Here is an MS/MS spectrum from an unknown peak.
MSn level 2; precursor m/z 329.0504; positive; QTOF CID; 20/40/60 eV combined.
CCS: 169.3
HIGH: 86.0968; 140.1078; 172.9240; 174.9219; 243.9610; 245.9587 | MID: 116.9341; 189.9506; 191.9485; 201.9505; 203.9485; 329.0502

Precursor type [M+H]+; M(neutral) = 329.0504 - 1.0073 = 328.0431 Da.
Elemental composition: C13H17BrN2O3, +2.6 ppm, RDBE 6.
Can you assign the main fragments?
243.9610 C8H7BrNO3+, loss of piperidine (C5H11N)
201.9505 C6H5BrNO2+, loss of C7H13NO
172.9240 C5H2BrO2+, loss of C8H16N2O
140.1078 C8H14NO+, loss of C5H4BrNO2
86.0968 C5H12N+, loss of C8H6BrNO3
Fragment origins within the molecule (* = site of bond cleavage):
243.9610 *C(=O)CCNC(=O)c1ccc(Br)o1
201.9505 *CNC(=O)c1ccc(Br)o1
172.9240 *C(=O)c1ccc(Br)o1
140.1078 *CCC(=O)N1CCCCC1
Conclusion: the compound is O=C(NCCC(=O)N1CCCCC1)c1ccc(Br)o1, formula C13H17BrN2O3.
